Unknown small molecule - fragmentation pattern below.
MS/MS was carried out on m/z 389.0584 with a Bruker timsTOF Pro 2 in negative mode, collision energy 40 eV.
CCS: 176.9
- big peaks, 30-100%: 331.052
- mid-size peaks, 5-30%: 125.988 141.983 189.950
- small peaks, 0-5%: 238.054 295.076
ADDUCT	[M-H]-
NEUTRAL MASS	390.0652
PRECURSOR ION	C15H18ClN2O6S-
FRAGMENTS	331.052 C13H16ClN2O4S-; 295.076 C13H15N2O4S-; 189.950 C6H3ClO3S-
FORMULA	C15H19ClN2O6S
RDBE	7
GROUPS	carboxylic acid; amide; sulfonamide; benzene ring; piperidine; aryl chloride
NAME	2-(2-chloro-4-{[3-(methylcarbamoyl)piperidin-1-yl]sulfonyl}phenoxy)acetic acid
SMILES	Clc1cc(S(=O)(=O)N2CCCC(C(=O)NC)C2)ccc1OCC(=O)O
